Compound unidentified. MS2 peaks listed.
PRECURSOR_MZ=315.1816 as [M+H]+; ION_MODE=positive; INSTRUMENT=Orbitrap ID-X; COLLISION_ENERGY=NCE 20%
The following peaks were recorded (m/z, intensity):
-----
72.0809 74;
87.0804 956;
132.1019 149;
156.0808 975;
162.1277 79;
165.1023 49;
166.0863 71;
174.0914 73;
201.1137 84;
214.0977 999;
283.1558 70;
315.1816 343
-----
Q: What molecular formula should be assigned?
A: C17H22N4O2
Q: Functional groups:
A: amide, methoxy, benzene ring
Q: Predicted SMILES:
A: COCC(C)(C)C(=O)N1CCc2c(nnn2-c2ccccc2)C1
